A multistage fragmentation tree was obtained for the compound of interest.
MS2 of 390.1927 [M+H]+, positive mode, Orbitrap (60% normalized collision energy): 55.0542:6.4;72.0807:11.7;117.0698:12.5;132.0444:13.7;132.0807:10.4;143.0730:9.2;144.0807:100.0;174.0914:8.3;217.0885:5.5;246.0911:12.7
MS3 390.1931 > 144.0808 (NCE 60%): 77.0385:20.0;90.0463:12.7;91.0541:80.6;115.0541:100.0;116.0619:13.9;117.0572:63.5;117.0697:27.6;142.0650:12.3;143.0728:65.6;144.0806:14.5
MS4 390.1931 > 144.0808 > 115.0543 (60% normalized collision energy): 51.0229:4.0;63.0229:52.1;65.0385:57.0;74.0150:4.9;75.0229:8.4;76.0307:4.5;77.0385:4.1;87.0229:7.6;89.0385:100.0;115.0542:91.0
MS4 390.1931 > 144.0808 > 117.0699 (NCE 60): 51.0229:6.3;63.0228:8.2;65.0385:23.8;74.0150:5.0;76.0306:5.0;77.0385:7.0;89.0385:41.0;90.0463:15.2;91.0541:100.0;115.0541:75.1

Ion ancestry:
C22H24N5O2+ -(C12H14N4O2)-> C10H10N+ -(CH3N)-> C9H7+
C22H24N5O2+ -(C12H14N4O2)-> C10H10N+ -(CHN)-> C9H9+
Formula: C22H23N5O2. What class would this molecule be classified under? Organoheterocyclic compounds > Benzo-1,2,3-triazines. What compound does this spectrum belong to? EiM07-17983. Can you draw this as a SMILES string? CC(C)C(C(=O)NCCc1c[nH]c2ccccc12)n1nnc2ccccc2c1=O.
